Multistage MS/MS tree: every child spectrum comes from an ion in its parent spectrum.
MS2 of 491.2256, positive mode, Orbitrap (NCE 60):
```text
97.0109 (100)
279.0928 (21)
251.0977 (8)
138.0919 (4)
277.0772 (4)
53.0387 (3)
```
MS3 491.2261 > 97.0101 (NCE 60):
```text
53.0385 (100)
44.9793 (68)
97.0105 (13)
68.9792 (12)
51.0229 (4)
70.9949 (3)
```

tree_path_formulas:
C23H35N6O2S2+ -(C18H30N6O2S)-> C5H5S+
adduct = [M+H]+
formula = C23H34N6O2S2
smiles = N(CCN(CCCC)Cc1cccs1)C(=O)C1CCCN(c2nnc(N3CCCC3=O)s2)C1
